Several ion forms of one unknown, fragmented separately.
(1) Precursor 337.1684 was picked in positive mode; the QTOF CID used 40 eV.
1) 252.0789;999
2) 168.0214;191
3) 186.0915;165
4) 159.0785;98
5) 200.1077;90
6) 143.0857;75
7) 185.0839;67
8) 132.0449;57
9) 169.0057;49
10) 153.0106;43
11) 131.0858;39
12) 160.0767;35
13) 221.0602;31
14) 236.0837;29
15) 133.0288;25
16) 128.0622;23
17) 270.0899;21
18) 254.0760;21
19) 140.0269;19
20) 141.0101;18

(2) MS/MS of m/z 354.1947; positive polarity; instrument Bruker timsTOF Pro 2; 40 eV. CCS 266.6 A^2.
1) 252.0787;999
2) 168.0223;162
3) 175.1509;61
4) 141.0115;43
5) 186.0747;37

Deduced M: 336.1611 from 337.1684 as [M+H]+; 336.1609 from 354.1947 as [M+NH4]+.
- Top-ranked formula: C18H25ClN2O2
- Annotated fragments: from the [M+NH4]+ precursor, 252.0787 C13H15ClNO2+, 168.0223 C8H7ClNO+, 141.0115 C7H6ClO+
- Enter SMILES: C=C(C)CN(C)C(=O)c1cc(CNC(=O)C(C)(C)C)ccc1Cl
